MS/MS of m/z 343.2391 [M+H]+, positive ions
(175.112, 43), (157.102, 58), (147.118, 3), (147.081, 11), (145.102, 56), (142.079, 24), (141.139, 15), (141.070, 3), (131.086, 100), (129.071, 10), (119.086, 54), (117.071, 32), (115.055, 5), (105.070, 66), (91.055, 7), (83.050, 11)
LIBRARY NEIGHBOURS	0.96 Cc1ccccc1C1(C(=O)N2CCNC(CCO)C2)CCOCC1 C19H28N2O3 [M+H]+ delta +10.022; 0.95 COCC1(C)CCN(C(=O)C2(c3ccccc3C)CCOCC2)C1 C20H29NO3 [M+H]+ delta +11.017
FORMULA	C21H30N2O2
RDBE	8
SMILES	Cc1ccccc1C1(C(=O)N2CCN3CCCCC3C2)CCOCC1
INSTRUMENT	Bruker timsTOF Pro 2
COLLISION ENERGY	40 eV
CCS	179.4
